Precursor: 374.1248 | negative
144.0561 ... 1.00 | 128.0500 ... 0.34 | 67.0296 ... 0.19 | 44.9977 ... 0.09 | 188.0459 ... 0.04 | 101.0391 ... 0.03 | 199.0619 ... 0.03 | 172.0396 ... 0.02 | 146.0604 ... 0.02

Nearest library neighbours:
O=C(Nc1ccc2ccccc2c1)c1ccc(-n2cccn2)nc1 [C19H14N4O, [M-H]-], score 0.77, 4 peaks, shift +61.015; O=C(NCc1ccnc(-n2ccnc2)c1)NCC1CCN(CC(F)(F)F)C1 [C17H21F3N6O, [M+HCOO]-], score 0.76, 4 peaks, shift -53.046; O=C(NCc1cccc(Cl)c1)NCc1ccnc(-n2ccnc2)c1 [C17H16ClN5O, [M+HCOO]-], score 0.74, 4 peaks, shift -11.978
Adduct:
[M+HCOO]-
Possible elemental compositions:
C18H19NO5 (+0.8 ppm), C11H25ClN3O4P (-1.6 ppm), C15H20FNO6 (-2.6 ppm), C10H23N3O7S (+2.8 ppm), C19H15N5O (-3.2 ppm); 23 CHNOPSFCl formulas within 5 ppm
Formula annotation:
C19H15N5O
Calc. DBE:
15
Can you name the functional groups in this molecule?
amide, benzene ring, pyridine, imidazole
Can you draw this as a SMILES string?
O=C(NCc1ccnc(-n2ccnc2)c1)c1cncc2ccccc12
MS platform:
Orbitrap ID-X
Energy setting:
NCE 60%
